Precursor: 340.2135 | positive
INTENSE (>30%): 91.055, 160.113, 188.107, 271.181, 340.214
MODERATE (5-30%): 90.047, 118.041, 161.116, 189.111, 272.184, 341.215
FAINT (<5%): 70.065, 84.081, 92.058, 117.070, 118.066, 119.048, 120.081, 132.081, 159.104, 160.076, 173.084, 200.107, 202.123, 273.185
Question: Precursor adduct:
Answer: [M+H]+
Question: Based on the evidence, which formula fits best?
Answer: C19H25N5O
Question: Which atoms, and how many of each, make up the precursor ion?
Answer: C19H26N5O+
Question: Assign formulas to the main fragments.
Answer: 271.181 C17H23N2O+; 202.123 C13H16NO+; 188.107 C12H14NO+; 160.113 C11H14N+; 118.041 C6H4N3+; 91.055 C7H7+; 90.047 C7H6+; 84.081 C5H10N+
Question: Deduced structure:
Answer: O=C(c1ccc(CN2CCCC2Cn2cncn2)cc1)N1CCCC1
Question: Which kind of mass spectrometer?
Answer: Bruker timsTOF Pro 2
Question: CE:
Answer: stepped 20/40/60 eV
Question: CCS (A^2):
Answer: 176.6
